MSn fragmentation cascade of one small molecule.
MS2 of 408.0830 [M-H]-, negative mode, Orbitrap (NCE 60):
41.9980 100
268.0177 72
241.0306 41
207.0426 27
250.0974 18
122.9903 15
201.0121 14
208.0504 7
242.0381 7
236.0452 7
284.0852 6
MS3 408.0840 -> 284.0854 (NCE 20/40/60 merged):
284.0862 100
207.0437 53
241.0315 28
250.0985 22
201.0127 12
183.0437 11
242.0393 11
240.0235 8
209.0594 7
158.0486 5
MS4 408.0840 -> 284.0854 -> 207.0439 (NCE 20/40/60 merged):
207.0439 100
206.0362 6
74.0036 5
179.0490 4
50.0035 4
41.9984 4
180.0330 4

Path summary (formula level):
C21H18N3O2S2- -(C6H4OS)-> C15H14N3OS-
Q: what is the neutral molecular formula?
C21H19N3O2S2
Candidate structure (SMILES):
CC(C)N1C(=O)c2cccnc2Sc2cc(NC(=O)Cc3ccsc3)ccc21
